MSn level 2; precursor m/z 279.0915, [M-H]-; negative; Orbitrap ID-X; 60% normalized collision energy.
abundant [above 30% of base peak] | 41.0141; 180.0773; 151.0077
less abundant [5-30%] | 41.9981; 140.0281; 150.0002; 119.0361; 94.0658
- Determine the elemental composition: C12H16N4O2S
- Molecular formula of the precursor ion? C12H15N4O2S-
- Label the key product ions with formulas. 151.0077 C5H3N4S-; 41.9981 CNO-; 41.0141 CHN2-
- What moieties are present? alcohol, urea, piperidine
- Top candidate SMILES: O=C(Nc1nc(C2CC2)ns1)N1CCC2(O)CC2C1
- What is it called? rac-(1R,6R)-N-(3-cyclopropyl-1,2,4-thiadiazol-5-yl)-6-hydroxy-3-azabicyclo[4.1.0]heptane-3-carboxamide
